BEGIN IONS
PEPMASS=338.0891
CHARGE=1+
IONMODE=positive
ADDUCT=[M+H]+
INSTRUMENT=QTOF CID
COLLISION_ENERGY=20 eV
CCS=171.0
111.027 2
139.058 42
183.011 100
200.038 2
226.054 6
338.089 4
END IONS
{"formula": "C16H19NO3S2", "smiles": "Cc1ccc(CC(C)NC(=O)c2ccccc2S(C)(=O)=O)s1"}
